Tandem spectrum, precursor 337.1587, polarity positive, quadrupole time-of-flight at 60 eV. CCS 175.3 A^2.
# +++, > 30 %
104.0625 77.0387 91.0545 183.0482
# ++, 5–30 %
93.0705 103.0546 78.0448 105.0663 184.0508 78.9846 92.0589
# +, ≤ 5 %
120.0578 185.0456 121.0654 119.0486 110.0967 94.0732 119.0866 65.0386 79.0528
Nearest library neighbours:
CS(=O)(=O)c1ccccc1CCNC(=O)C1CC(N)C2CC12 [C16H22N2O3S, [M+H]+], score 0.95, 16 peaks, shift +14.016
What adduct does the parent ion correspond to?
[M+H]+
Formula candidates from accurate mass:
C17H24N2O3S (+2.0 ppm), C10H21FN8O2S (+6.6 ppm), C9H21ClN10O2 (-6.9 ppm); 50 CHNOPSFCl formulas within 10 ppm
Which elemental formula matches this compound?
C17H24N2O3S
Precursor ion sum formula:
C17H25N2O3S+
Q: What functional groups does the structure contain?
amide; sulfone; primary amine; benzene ring
Putative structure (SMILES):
O=S(C)(=O)c1ccccc1CCNC(=O)C1CC2CC(N)C2C1
